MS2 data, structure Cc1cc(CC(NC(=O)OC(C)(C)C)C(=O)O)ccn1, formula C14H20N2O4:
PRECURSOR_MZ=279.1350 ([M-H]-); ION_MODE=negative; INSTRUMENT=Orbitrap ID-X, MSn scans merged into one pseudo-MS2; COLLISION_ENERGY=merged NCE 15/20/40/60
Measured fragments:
41.9983:17 92.0506:51 106.0663:77 118.0662:100 162.0558:80 205.0616:56
